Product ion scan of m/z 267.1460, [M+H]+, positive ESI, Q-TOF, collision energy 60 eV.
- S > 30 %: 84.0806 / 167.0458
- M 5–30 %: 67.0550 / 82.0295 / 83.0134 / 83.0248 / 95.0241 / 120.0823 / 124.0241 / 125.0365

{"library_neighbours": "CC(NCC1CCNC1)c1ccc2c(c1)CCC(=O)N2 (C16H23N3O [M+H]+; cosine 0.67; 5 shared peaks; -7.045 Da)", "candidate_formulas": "C9H19FN4O4 (-1.2 ppm), C12H18N4O3 (+3.1 ppm), C9H22N4O3S (-9.5 ppm), C12H21ClF2N2 (+9.7 ppm); 12 CHNOPSFCl formulas within 10 ppm", "formula": "C12H18N4O3", "fragments": "167.0458 C7H7N2O3+, 125.0365 C5H5N2O2+, 95.0241 C4H3N2O+, 84.0806 C5H10N+, 82.0295 C4H4NO+, 67.0550 C5H7+", "diagnostic_ions": "84.0806 = tetrahydropyridinium (piperidine type)", "rdbe": "6", "smiles": "COc1ncnc(OC)c1C(=O)NC1CCNCC1"}
